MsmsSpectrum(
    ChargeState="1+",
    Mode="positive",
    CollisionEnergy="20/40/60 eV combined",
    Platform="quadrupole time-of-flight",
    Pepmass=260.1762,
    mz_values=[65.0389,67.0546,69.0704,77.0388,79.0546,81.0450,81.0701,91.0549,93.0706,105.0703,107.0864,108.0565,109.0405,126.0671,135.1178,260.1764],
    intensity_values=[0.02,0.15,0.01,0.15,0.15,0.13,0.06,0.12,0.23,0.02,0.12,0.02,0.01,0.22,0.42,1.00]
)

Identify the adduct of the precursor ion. [M+H]+. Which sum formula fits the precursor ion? C15H22N3O+. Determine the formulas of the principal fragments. 135.1178 C10H15+, 126.0671 C5H8N3O+, 107.0864 C8H11+, 93.0706 C7H9+, 81.0450 C4H5N2+, 79.0546 C6H7+, 77.0388 C6H5+, 67.0546 C5H7+. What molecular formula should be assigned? C15H21N3O. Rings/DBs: 7. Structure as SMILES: O=C(Cn1cccn1)NC1CC2CC1C1CCCC21.
